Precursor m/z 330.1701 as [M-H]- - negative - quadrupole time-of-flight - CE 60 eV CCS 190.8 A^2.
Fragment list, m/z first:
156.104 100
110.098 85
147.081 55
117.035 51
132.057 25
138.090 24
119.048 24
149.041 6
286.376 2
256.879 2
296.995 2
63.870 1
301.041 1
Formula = C19H25NO4
Groups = carboxylic acid; amide; benzene ring; piperidine
Smiles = C1(CC(=O)N2CCCCC2CCC(=O)O)CCOc2ccccc21
